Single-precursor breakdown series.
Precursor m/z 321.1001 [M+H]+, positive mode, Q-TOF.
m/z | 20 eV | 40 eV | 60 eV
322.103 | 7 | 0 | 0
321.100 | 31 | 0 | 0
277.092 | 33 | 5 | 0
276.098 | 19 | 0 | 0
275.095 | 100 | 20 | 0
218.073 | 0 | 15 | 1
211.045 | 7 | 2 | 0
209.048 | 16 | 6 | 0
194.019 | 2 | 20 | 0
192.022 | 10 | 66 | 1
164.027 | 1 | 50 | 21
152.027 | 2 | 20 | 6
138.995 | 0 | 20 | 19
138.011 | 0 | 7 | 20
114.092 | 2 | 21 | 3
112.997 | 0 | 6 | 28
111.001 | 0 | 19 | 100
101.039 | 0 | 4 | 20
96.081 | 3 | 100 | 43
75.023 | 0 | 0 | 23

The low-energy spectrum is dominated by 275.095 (C15H16ClN2O+), the high-energy spectrum by 111.001 (C6H4Cl+).
Peak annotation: 275.095 C15H16ClN2O+; 209.048 C10H10ClN2O+; 192.022 C10H7ClNO+; 164.027 C9H7ClN+; 152.027 C8H7ClN+; 114.092 C6H12NO+; 111.001 C6H4Cl+; 96.081 C6H10N+
Deduce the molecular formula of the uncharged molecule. C16H17ClN2O3
What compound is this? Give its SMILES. O=C(O)C1(NCc2cc(-c3ccc(Cl)cc3)no2)CCCC1
